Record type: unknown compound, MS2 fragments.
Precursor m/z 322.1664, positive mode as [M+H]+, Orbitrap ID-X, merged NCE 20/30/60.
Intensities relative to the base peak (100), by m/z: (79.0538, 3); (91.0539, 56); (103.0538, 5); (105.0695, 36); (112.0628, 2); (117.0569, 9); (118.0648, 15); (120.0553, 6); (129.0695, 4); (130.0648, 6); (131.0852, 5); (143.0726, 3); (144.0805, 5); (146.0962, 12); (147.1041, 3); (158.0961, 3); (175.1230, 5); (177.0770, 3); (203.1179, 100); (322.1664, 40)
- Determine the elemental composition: C18H19N5O
- Any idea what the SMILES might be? C(C(=O)NN=C(CC)Cc1ccccc1)n1nc2ccccc2n1
